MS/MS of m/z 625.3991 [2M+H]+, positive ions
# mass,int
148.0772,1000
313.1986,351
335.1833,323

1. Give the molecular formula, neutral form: C18H24N4O
2. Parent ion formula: C36H49N8O2+
3. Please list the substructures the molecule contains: amide; aniline nitrogen; benzene ring; piperidine; imidazole
4. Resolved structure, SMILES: CN(C)c1ccc(C(=O)N2CCC(Cc3ncc[nH]3)CC2)cc1
5. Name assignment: 4-{4-[(1H-imidazol-2-yl)methyl]piperidine-1-carbonyl}-N,N-dimethylaniline
6. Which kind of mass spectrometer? Bruker timsTOF Pro 2
7. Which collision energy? 40 eV
8. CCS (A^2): 256.7
